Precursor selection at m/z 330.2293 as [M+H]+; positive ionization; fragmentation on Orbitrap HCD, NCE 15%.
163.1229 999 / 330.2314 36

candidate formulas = C18H27N5O (+1.4 ppm), C18H35NS2 (+2.8 ppm), C16H32N3O2P (-3.6 ppm), C17H32ClN3O (-4.2 ppm); 6 CHNOPSFCl formulas within 5 ppm
formula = C18H27N5O
fragments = 163.1229 C10H15N2+
smiles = Cc1noc(C2CCN(Cc3cn(C)nc3C3CCCC3)CC2)n1
